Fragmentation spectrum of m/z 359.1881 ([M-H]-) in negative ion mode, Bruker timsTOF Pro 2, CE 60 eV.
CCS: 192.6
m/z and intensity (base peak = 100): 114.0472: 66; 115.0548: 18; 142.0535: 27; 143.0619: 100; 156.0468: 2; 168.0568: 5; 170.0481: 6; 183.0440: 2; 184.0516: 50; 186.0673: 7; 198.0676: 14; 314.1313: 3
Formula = C22H24N4O
Groups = amide; tertiary amine; benzene ring; pyrazole
Name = N-{[2-(dimethylamino)-2,3-dihydro-1H-inden-2-yl]methyl}-3-phenyl-1H-pyrazole-4-carboxamide
Smiles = CN(C)C1(CNC(=O)c2c[nH]nc2-c2ccccc2)Cc2ccccc2C1
